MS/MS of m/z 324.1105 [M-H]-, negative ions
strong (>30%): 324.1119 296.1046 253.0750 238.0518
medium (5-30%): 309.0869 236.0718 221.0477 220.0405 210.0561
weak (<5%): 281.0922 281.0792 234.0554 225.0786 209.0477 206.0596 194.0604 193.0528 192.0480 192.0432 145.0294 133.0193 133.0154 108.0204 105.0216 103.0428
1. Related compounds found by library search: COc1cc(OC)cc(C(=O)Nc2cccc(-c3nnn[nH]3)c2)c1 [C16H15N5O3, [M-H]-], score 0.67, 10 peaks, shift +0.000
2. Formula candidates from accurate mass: C16H15N5O3 (+0.9 ppm), C16H23NO2S2 (+2.3 ppm), C12H19F3N3O2P (+3.3 ppm), C11H21FN3O5P (-7.7 ppm); 45 CHNOPSFCl formulas within 10 ppm
3. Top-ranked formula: C16H15N5O3
4. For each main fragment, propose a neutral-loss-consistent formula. 309.0869 C15H11N5O3-, 238.0518 C14H8NO3-, 236.0718 C15H10NO2-, 220.0405 C14H6NO2-, 210.0561 C13H8NO2-
5. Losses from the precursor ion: CH3 (a methyl radical) to 309.0869
6. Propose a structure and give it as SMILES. c1cc(OC)c(OC)c(C(=O)Nc2cccc(-c3nnn[nH]3)c2)c1
7. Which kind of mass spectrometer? Bruker timsTOF Pro 2
8. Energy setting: 20/40/60 eV combined
9. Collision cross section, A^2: 183.1
